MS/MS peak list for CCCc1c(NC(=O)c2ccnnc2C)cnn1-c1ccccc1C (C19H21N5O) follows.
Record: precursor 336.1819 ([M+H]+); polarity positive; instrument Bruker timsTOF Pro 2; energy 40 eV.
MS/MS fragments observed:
Tall: 95.0605 [C5H7N2+], 121.0401 [C6H5N2O+], 160.1126, 186.1032 [C11H12N3+], 187.1123, 199.1225 [C13H15N2+], 242.1292 [C14H16N3O+] | Medium: 118.0656
CCS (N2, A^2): 183.9
